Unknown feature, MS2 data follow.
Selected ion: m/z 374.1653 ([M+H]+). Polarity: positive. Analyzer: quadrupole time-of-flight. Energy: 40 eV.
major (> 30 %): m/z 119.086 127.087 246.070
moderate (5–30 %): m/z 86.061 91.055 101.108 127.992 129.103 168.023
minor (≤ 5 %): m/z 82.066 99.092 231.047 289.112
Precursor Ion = C18H24N5O2S+
Fragments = 246.070 C12H12N3OS+; 168.023 C6H6N3OS+; 129.103 C6H13N2O+; 127.992 C3H2N3OS+; 127.087 C6H11N2O+; 119.086 C9H11+; 101.108 C5H13N2+; 86.061 C4H8NO+
Formula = C18H23N5O2S
Rdbe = 10
Groups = lactam; urea; benzene ring; piperazine
Smiles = CC1C(=O)N(C)CCN1C(=O)Nc1nnc(C(C)(C)c2ccccc2)s1
